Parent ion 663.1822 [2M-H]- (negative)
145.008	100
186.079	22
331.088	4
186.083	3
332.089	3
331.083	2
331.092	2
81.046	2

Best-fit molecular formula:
C15H16N4O3S
Canonical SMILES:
CCc1cc(=O)c2cc(NS(=O)(=O)c3cn(C)cn3)ccc2[nH]1
MS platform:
Bruker timsTOF Pro 2
Which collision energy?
60 eV
Collision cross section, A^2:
233.4
